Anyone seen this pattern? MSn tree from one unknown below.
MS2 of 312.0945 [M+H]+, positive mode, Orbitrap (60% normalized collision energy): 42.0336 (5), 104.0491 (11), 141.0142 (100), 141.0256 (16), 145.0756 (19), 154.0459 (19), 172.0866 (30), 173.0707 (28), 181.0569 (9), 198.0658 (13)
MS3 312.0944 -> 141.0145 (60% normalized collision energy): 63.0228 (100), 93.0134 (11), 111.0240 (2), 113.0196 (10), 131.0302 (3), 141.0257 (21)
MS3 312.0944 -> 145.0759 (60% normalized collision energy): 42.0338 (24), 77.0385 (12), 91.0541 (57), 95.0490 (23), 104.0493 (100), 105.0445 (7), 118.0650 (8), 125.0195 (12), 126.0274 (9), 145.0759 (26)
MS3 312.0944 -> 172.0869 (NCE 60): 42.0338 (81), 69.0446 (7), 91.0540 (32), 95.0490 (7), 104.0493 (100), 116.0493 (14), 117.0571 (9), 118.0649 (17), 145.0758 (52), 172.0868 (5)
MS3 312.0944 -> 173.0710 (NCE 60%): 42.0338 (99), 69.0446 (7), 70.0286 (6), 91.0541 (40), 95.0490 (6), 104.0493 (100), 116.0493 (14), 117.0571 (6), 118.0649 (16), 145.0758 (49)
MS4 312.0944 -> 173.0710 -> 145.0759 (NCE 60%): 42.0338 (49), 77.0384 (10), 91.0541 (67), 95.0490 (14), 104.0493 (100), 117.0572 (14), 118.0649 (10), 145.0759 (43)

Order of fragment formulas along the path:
C17H12F2N3O+ -(C10H9N3)-> C7H3F2O+
C17H12F2N3O+ -(C7H2F2O)-> C10H10N3+
Question: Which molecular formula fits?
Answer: C17H11F2N3O
Question: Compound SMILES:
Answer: c1(NC(=O)c2ccc(F)c(F)c2)cnc(-c2ccccc2)nc1
